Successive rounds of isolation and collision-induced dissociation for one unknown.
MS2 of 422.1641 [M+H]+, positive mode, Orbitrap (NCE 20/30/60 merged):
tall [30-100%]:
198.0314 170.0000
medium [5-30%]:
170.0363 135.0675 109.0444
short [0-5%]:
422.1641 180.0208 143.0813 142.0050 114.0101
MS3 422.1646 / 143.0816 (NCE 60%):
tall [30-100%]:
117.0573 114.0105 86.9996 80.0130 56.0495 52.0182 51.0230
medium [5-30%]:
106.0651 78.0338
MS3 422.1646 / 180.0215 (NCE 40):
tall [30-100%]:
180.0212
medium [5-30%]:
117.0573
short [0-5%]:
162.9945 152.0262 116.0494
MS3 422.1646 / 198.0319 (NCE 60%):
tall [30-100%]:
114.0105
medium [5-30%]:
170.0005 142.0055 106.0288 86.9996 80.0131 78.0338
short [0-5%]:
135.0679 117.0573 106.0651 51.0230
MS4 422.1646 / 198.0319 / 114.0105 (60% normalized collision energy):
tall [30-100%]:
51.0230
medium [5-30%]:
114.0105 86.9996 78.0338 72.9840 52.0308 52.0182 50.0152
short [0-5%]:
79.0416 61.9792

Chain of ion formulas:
C21H26ClFN3O3+, minus C15H15ClFNO gives C6H11N2O2+
C21H26ClFN3O3+, minus C12H19FN2O2 gives C9H7ClNO+
C21H26ClFN3O3+, minus C12H17FN2O gives C9H9ClNO2+, minus C4H4O2 gives C5H5ClN+
{"formula": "C21H25ClFN3O3", "class": "Aminophenyl ethers", "smiles": "CCOc1cc(N)c(Cl)cc1C(=O)NCC1CN(Cc2ccc(F)cc2)CCO1", "name": "Mosapride"}
